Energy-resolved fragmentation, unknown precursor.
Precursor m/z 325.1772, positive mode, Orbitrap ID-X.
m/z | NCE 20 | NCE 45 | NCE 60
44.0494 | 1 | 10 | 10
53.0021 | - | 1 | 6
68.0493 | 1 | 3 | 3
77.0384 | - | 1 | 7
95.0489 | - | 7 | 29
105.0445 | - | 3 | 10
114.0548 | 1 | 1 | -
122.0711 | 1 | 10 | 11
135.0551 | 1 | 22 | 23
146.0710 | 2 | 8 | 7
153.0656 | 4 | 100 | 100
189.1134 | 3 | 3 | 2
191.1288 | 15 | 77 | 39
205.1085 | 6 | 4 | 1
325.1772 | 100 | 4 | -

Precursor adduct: [M+H]+. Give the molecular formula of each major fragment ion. 191.1288 C10H15N4+; 135.0551 C7H7N2O+; 122.0711 C6H8N3+; 105.0445 C6H5N2+; 95.0489 C6H7O+; 44.0494 C2H6N+. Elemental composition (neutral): C17H20N6O. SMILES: O=C(c1cc(C2CC2)[nH]n1)N1CC2CN(c3ncccn3)CC2C1.
